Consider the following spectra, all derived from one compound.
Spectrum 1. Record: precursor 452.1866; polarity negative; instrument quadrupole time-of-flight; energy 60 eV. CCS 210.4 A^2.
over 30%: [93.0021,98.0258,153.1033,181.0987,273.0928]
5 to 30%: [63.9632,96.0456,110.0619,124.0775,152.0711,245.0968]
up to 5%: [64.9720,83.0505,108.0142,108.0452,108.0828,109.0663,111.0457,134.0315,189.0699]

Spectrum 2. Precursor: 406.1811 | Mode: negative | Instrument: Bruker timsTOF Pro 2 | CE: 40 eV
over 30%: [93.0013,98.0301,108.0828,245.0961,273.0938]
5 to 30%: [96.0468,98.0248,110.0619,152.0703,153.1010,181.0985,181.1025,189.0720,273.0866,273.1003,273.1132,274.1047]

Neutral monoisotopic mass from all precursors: 407.1884 from 452.1866 as [M+HCOO]-, 407.1884 from 406.1811 as [M-H]-.
Molecular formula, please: C20H29N3O4S
Which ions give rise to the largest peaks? from the [M+HCOO]- precursor, 181.0987 C9H13N2O2-; 153.1033 C8H13N2O-; 110.0619 C6H8NO-; 98.0258 C4H4NO2-; 93.0021 C2H5O2S-
Assigned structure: CCc1ccccc1N1CC(C(=O)NC2CCN(S(=O)(=O)CC)CC2)CC1=O
